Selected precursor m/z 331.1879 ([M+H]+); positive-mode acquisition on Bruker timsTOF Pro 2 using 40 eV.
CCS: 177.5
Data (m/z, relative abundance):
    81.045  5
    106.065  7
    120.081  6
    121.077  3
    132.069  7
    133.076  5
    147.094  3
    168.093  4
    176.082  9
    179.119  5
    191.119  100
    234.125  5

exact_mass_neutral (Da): 330.1804
Parent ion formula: C16H23N6O2+
Which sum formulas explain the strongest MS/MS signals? 191.119 C11H15N2O+; 176.082 C9H10N3O+; 133.076 C8H9N2+; 132.069 C8H8N2+; 81.045 C4H5N2+
Interpret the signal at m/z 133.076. C8H9N2+
Q: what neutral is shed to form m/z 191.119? C5H8N4O
What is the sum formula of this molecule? C16H22N6O2
Ring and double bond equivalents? 9
Substructure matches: aniline nitrogen, urea, pyridine, morpholine, pyrazole
Resolved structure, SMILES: CC1CN(c2ccc(CNC(=O)NCc3cc[nH]n3)cn2)CCO1
